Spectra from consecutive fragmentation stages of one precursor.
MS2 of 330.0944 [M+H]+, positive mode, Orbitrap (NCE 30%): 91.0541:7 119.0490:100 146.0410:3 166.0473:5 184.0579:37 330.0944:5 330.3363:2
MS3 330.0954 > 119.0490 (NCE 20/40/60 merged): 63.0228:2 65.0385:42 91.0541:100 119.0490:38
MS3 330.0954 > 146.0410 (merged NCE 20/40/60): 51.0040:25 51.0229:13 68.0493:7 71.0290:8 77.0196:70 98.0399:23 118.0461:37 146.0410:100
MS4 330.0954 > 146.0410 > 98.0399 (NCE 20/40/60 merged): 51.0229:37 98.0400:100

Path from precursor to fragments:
C15H15F3NO4+ -(C7H8F3NO3)-> C8H7O+
C15H15F3NO4+ -(C9H9FO3)-> C6H6F2NO+ -(CHFO)-> C5H5FN+
State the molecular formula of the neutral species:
C15H14F3NO4
Give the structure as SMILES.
O=C(C1COc2ccccc21)N1CCC(C(=O)O)(C(F)(F)F)C1
Identify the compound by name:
1-(2,3-dihydro-1-benzofuran-3-carbonyl)-3-(trifluoromethyl)pyrrolidine-3-carboxylic acid
